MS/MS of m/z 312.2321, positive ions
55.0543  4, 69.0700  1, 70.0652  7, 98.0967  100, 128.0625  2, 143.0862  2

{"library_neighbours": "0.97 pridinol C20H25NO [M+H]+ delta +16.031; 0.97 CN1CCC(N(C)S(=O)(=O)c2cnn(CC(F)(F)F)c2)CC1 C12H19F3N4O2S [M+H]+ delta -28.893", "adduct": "[M+H]+", "candidate_formulas": "C21H29NO (-0.3 ppm), C11H27F2N7O (+1.0 ppm), C16H29F4N (+3.9 ppm), C18H30FNO2 (-4.0 ppm), C14H26FN7 (+4.7 ppm); 6 CHNOPSFCl formulas within 5 ppm", "formula": "C21H29NO", "smiles": "OC(CCN1CCCCC1)(c1ccccc1)C1CC2C=CC1C2", "name": "biperiden", "instrument": "Orbitrap ID-X", "collision_energy": "NCE 60"}
